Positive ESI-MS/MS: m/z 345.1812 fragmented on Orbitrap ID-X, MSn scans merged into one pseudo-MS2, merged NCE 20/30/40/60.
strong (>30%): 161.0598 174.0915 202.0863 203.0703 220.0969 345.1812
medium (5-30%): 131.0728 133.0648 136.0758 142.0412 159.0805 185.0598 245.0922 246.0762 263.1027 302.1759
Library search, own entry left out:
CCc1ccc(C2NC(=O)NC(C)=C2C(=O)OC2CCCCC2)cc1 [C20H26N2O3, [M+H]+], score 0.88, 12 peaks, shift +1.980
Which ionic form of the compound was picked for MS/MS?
[M+H]+
What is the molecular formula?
C19H24N2O4
Q: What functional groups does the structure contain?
ester, methoxy, urea, benzene ring
Proposed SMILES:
COc1ccc(C2NC(=O)NC(C)=C2C(=O)OC2CCCC2C)cc1
What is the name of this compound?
2-methylcyclopentyl 4-(4-methoxyphenyl)-6-methyl-2-oxo-1,2,3,4-tetrahydropyrimidine-5-carboxylate
